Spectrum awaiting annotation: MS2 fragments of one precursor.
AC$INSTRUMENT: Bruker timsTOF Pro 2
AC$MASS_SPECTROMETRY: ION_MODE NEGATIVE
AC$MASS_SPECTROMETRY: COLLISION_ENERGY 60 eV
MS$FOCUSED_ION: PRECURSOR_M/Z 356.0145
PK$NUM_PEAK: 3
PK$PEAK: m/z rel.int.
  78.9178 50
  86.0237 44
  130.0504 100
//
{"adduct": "[M-H]-", "formula": "C14H16BrNO5", "smiles": "O=C(O)CC(NC(=O)C1COCCO1)c1ccc(Br)cc1"}
